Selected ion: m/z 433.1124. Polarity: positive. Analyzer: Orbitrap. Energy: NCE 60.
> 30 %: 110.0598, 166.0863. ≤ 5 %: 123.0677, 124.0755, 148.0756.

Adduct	[M+H]+
Neutral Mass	432.1049
Formula	C21H25BrN2O3
Smiles	Cc1ccn(CC(C)(O)C(=O)N2CCC(c3ccc(Br)cc3)CC2)c(=O)c1
